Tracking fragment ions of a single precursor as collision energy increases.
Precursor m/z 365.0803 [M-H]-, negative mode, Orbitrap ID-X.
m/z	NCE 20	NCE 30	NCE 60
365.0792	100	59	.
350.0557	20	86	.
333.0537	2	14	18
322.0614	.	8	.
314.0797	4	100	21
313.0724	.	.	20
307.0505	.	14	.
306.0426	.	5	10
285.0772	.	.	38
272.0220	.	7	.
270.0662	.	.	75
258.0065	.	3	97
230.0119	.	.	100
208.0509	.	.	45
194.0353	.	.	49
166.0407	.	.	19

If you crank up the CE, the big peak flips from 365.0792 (C19H14ClN4O2-) to 230.0119 (C11H5ClN3O-).
{"fragments": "350.0557 C18H11ClN4O2-, 333.0537 C18H10ClN4O-, 314.0797 C18H10N4O2-, 313.0724 C18H9N4O2-, 306.0426 C17H9ClN3O-, 285.0772 C17H9N4O-, 258.0065 C12H5ClN3O2-, 230.0119 C11H5ClN3O-", "formula": "C19H15ClN4O2", "class": "Organoheterocyclic compounds > Indoles and derivatives > Pyridoindoles", "smiles": "c1(OC)c(Cl)cc2c([nH]c3cnccc32)c1NC(=O)c1cccnc1C"}
